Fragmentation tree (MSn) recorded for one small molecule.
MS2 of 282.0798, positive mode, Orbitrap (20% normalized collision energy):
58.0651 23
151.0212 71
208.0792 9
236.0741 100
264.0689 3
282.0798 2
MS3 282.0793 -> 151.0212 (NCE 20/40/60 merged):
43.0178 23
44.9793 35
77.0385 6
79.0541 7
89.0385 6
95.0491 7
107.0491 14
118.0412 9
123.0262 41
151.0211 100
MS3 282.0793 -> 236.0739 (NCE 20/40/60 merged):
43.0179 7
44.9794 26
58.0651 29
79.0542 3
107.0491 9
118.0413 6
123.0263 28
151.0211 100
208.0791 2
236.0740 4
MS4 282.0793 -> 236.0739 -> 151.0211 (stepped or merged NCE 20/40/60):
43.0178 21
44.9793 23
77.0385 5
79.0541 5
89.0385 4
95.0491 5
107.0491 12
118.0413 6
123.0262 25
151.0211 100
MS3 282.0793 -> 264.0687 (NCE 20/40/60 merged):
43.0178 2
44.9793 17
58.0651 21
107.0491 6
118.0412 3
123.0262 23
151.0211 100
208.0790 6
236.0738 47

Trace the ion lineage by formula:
C13H16NO4S+ -(C5H9NO3)-> C8H7OS+
C13H16NO4S+ -(CH2O2)-> C12H14NO2S+ -(C4H7NO)-> C8H7OS+
C13H16NO4S+ -(H2O)-> C13H14NO3S+
ADDUCT	[M+H]+
FORMULA	C13H15NO4S
SMILES	CC(C)(NC(=O)C1CSc2ccccc2O1)C(=O)O
